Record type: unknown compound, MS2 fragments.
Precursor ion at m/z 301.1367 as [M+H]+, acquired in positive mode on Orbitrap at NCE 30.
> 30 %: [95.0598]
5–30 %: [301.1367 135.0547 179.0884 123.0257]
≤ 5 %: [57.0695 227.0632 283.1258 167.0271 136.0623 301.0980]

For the [M+H]+ case the neutral comes to 301.1367 - 1.0073 = 300.1294 Da.
Tolerance 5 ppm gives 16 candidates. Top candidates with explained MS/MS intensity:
C9H16N8O4 -0.1 ppm, 95%
C17H20N2OS -0.7 ppm, 100%
C14H18F2N2O3 +2.9 ppm, 91%
C10H17FN8S +4.4 ppm, 81%
C14H21FN2O2S -4.5 ppm, 98%
Parsimony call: C17H20N2OS (-0.7 ppm, RDBE 9) beats C14H21FN2O2S, which covers the fragments equally but needs more heteroatom kinds.
Fragment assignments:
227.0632 C13H11N2S+, loss of C4H10O
179.0884 C11H15S+, loss of C6H6N2O
135.0547 C7H7N2O+, loss of C10H14S
123.0257 C7H7S+, loss of C10H14N2O
95.0598 C5H7N2+, loss of C12H14OS
57.0695 C4H9+, loss of C13H12N2OS; butyl cation
Cleavage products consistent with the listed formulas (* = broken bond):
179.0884 *CSc1ccc(C(C)(C)C)cc1
135.0547 *CC(=O)Nc1ccccn1
123.0257 *CSc1ccc(*)cc1
95.0598 *Nc1ccccn1
Annotation: CC(C)(C)c1ccc(SCC(=O)Nc2ccccn2)cc1, C17H20N2OS
